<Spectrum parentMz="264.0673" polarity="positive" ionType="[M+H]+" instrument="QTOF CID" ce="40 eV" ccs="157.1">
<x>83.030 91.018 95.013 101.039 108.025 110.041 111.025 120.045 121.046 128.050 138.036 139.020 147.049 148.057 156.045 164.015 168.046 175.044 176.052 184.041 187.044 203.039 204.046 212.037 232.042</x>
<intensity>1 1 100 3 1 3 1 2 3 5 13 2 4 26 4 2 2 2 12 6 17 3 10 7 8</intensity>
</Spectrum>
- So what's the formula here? C13H10FNO4
- Detected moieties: ester, amide, methoxy, benzene ring, furan, aryl fluoride
- SMILES: COC(=O)c1ccc(F)c(NC(=O)c2ccoc2)c1
